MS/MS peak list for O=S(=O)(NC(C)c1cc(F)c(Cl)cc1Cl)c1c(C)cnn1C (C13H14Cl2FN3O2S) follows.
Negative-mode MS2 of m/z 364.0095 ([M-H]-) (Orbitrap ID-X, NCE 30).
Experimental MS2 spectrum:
m/e	relative abundance	ion
159.023	185	C5H7N2O2S-
162.952	243	C6H2Cl2F-
200.049	1000	C7H10N3O2S-
348.986	33	C12H10Cl2FN3O2S-
364.009	243	C13H13Cl2FN3O2S-
